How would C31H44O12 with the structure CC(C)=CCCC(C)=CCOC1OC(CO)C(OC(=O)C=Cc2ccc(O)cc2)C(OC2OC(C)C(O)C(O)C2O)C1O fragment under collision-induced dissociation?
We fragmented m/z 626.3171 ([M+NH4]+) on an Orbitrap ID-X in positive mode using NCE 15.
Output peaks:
Intense, above 30% of base peak: 147.0438 [C9H7O2+], 309.0973 [C15H17O7+] | Moderate, 5-30%: 81.0695 [C6H9+], 85.0280 [C4H5O2+], 129.0542 [C6H9O3+], 137.1322 [C10H17+], 165.0544 [C9H9O3+], 293.1024 [C15H17O6+], 455.1551 [C21H27O11+] | Faint, below 5%: 164.0917, 327.1070 [C15H19O8+], 419.1350 [C21H23O9+]
